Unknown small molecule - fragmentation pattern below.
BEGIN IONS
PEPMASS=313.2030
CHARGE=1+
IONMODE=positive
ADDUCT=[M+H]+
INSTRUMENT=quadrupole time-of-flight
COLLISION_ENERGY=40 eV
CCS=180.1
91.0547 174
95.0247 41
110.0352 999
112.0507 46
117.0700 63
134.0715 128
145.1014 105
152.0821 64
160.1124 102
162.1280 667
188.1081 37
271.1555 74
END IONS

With [M+H]+ as the ion type, we get M = 313.2030 - 1.0073 = 312.1957.
There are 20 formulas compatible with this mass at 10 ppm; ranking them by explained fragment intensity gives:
C18H24N4O +2.3 ppm, 97%
C15H25FN4O2 -1.4 ppm, 95%
C15H28N4OS -8.5 ppm, 94%
C10H26ClFN8 +1.4 ppm, 81%
C11H21FN10 +7.2 ppm, 50%
Coverage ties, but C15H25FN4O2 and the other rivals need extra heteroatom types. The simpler C18H24N4O is right (+2.3 ppm; RDBE 9).
Candidate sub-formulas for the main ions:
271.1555 C15H19N4O+, loss of propene (C3H6)
162.1280 C11H16N+, loss of C7H9N3O
160.1124 C11H14N+, loss of C7H11N3O
145.1014 C11H13+, loss of C7H12N4O
134.0715 C7H8N3+, loss of C11H17NO
110.0352 C4H4N3O+, loss of C14H21N
91.0547 C7H7+, loss of C11H18N4O; benzyl/tropylium
Cleavage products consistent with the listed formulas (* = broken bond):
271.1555 *n1ncc(C(=O)N2CCCC(c3ccccc3)C2)c1N
162.1280 *N1CCCC(c2ccccc2)C1
160.1124 *N1CCCC(c2ccccc2)C1
145.1014 *CCCC(C*)c1ccccc1
It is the C18H24N4O compound drawn as CC(C)n1ncc(C(=O)N2CCCC(c3ccccc3)C2)c1N.
